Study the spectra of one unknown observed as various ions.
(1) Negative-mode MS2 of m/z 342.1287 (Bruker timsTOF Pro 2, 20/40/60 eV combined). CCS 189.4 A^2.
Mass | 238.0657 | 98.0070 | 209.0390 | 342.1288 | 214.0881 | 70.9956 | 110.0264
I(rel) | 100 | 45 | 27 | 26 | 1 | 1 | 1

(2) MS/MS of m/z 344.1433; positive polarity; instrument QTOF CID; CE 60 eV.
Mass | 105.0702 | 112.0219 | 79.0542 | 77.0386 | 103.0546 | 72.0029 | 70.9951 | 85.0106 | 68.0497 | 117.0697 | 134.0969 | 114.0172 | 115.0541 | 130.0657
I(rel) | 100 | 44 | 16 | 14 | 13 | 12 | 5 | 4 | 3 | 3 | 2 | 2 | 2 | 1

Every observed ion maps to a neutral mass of 343.1360 from 342.1287 as [M-H]-; 343.1360 from 344.1433 as [M+H]+.
{"formula": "C18H21N3O2S", "fragments": "from the [M-H]- precursor, 238.0657 C10H12N3O2S-; 209.0390 C9H9N2O2S-; 98.0070 C4H4NS-", "smiles": "Cc1csc(CNC(=O)C2CC(=O)N(CCc3ccccc3)C2)n1", "name": "N-[(4-methyl-1,3-thiazol-2-yl)methyl]-5-oxo-1-(2-phenylethyl)pyrrolidine-3-carboxamide"}
